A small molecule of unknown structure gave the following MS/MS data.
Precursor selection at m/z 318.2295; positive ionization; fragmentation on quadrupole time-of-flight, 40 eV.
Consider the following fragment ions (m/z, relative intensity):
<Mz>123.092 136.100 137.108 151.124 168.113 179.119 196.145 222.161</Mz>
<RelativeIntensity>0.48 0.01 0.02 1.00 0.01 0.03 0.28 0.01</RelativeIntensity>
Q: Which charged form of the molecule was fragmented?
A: [M+H]+
Q: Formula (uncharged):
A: C17H27N5O
Q: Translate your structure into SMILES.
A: CCc1nn(C)c(CC)c1CC(=O)NC(C)c1cnn(C)c1C
